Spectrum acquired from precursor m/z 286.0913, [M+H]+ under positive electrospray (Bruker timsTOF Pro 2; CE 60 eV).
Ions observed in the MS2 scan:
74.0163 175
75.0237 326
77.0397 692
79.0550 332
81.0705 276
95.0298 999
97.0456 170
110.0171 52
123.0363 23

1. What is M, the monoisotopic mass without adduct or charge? 285.0835
2. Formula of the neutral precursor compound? C13H16FNO3S
3. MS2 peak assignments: 97.0456 C6H6F+; 95.0298 C6H4F+; 81.0705 C6H9+
4. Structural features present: methoxy; sulfonamide; benzene ring; pyrrolidine; aryl fluoride
5. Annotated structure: COc1c(F)cccc1S(=O)(=O)N1C2CCC1CC2
